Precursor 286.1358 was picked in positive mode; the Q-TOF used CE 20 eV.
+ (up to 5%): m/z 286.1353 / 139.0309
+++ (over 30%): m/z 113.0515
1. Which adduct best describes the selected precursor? [M+H]+
2. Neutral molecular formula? C16H16FN3O
3. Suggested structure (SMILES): O=C(NCC1CC1c1ccccc1)Nc1ccncc1F
